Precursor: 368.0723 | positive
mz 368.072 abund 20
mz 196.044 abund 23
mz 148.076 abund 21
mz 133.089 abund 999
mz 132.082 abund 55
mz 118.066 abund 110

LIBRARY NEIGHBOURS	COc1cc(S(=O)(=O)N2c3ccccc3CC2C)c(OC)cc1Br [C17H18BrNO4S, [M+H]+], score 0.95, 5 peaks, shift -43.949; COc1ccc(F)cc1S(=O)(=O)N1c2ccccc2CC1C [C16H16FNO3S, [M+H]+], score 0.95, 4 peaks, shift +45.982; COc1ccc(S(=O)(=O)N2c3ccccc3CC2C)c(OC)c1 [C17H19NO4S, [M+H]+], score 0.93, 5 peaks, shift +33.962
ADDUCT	[M+H]+
FORMULA	C17H18ClNO4S
FRAGMENTS	133.089 C9H11N+; 132.082 C9H10N+; 118.066 C8H8N+
RDBE	9
SMILES	COc1cc(S(=O)(=O)N2c3ccccc3CC2C)c(OC)cc1Cl
INSTRUMENT	Bruker timsTOF Pro 2
COLLISION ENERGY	20 eV
CCS	177.1
